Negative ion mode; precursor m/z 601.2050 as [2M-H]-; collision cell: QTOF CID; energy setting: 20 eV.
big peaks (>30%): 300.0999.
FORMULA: C15H15N3O4
SMILES: O=C(O)c1cnc(N2CCOC(c3cccc(O)c3)C2)cn1
